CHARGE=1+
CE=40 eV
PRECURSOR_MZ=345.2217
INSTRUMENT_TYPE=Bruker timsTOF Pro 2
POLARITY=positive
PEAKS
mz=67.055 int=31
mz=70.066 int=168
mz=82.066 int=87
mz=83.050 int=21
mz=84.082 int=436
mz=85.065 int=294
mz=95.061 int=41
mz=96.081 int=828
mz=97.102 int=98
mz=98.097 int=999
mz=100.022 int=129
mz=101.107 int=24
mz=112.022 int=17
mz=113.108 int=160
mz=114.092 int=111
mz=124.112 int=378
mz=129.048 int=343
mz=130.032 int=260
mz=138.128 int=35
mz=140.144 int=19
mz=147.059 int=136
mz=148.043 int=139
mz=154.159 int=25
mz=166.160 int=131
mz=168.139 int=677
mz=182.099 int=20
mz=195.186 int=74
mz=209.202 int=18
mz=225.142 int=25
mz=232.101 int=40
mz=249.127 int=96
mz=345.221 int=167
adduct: [M+H]+
candidate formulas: C13H31F2N4O2P (-2.5 ppm), C17H32N2O3S (+3.1 ppm), C19H30F2O3 (-5.5 ppm), C17H29FN2O4 (+9.6 ppm); 24 CHNOPSFCl formulas within 10 ppm
formula: C17H32N2O3S
precursor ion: C17H33N2O3S+
smiles: C=CCC(C)C(C)NC1CCN(S(=O)(=O)C2CCOCC2)CC1
name: N-(3-methylhex-5-en-2-yl)-1-(oxane-4-sulfonyl)piperidin-4-amine
